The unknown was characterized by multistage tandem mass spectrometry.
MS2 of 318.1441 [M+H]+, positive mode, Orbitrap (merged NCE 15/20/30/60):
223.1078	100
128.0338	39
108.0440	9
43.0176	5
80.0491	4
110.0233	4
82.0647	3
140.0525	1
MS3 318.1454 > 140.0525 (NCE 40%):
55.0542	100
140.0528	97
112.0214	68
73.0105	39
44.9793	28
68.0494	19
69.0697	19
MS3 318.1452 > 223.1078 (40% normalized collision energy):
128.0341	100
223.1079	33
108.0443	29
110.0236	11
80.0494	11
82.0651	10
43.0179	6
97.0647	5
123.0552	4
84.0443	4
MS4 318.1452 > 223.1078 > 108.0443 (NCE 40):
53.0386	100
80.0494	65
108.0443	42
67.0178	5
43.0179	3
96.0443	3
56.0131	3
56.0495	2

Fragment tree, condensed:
C16H20N3O4+ -(C5H5NO)-> C11H15N2O3+ -(C5H9NO2)-> C6H6NO+
What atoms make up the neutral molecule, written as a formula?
C16H19N3O4
Which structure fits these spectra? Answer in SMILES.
COC1CC(COc2cccnc2)N(C(=O)c2cc(C)on2)C1
